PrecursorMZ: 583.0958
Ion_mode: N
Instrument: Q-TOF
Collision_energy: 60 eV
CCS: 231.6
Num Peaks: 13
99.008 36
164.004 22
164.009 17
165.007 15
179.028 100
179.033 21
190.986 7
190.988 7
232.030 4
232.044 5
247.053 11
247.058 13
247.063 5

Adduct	[2M-H]-
Formula	C13H12N2O4S
Smiles	COc1ccc2nc(N3CC(C(=O)O)CC3=O)sc2c1
Name	1-(6-methoxy-1,3-benzothiazol-2-yl)-5-oxopyrrolidine-3-carboxylic acid
